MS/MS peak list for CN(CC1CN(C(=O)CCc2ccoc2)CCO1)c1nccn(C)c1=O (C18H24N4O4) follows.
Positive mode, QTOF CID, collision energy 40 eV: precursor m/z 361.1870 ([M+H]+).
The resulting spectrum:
95.0499(111) C6H7O+,
100.0765(241) C5H10NO+,
111.0559(72) C5H7N2O+,
152.0827(297) C7H10N3O+,
178.0984(999) C9H12N3O+,
196.1090(256) C9H14N3O2+,
239.1510(252) C11H19N4O2+,
361.1885(92) C18H25N4O4+
Collision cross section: 178.2
